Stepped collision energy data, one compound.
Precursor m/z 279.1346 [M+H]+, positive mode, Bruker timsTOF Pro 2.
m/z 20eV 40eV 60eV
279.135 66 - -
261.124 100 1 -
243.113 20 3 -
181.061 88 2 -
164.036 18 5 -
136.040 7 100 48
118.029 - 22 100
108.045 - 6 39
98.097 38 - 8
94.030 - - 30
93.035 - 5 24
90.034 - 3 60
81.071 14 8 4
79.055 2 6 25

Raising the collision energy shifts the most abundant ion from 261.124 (C14H17N2O3+) to 118.029 (C7H4NO+).
FRAGMENTS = 261.124 C14H17N2O3+, 243.113 C14H15N2O2+, 181.061 C8H9N2O3+, 164.036 C8H6NO3+, 136.040 C7H6NO2+, 118.029 C7H4NO+, 108.045 C6H6NO+, 98.097 C6H12N+
FORMULA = C14H18N2O4
SMILES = Cc1nc(C(=O)NC2CCOC2(C)C)ccc1C(=O)O
